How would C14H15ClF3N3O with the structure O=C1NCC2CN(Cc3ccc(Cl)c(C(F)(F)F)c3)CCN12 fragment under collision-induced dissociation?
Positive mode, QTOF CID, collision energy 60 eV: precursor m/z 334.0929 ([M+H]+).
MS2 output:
**major** 193.003 [C8H5ClF3+]	158.034	143.006 [C7H5ClF+]
**moderate** 157.027 [C8H4F3+]	138.028	137.020 [C8H3F2+]
**minor** 172.997 [C8H4ClF2+]	107.030
Ion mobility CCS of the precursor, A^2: 176.4
